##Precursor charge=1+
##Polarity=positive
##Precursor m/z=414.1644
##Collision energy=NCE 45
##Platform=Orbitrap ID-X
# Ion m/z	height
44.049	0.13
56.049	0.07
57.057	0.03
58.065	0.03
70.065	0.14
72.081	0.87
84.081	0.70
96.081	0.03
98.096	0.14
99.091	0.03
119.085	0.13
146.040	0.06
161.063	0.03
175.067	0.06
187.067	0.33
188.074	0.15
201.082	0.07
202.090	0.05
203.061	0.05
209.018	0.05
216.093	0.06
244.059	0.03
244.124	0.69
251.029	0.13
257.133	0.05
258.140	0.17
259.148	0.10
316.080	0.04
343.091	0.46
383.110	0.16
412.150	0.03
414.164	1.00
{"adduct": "[M+H]+", "neutral_mass": "413.1573", "formula": "C22H24FN3O2S", "fragments": "383.110 C20H18FN3O2S+, 343.091 C18H16FN2O2S+, 258.140 C15H17FN3+, 244.124 C14H15FN3+, 187.067 C11H8FN2+, 84.081 C5H10N+, 72.081 C4H10N+, 70.065 C4H8N+", "groups": "sulfone; tertiary amine; benzene ring; pyridine; piperazine; aryl fluoride", "smiles": "CCN1CCN(c2c(S(=O)(=O)c3ccc(C)cc3)cnc3ccc(F)cc23)CC1"}
